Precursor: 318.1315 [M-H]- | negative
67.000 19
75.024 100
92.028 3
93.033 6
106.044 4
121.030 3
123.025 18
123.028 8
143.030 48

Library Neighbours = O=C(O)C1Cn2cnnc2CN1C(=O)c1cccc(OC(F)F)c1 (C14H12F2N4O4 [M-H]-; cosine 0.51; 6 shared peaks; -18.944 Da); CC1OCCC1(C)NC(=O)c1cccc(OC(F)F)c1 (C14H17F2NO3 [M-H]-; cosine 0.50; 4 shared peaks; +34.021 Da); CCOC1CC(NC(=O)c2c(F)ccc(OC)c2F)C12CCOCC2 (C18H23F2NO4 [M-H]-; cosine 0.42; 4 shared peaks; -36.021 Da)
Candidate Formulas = C10H21ClF3N5O (+0.3 ppm), C18H19F2NO2 (+1.2 ppm), C15H20F3NO3 (-2.4 ppm), C13H20ClF2N5 (+3.9 ppm), C8H23ClFN7OS (+9.5 ppm); 38 CHNOPSFCl formulas within 10 ppm
Formula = C18H19F2NO2
Smiles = C(F)(F)Oc1ccc(C(=O)Nc2ccccc2C(C)(C)C)cc1
Instrument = Bruker timsTOF Pro 2
Collision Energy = 60 eV
Ccs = 176.7
